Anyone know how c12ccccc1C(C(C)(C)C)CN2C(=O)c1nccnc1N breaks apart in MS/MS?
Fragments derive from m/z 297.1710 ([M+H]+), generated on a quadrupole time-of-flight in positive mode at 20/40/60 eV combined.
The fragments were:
67.030 71
69.046 25
91.055 24
94.041 598
96.056 348
118.066 142
120.081 33
122.035 186
124.051 74
176.144 68
297.172 999
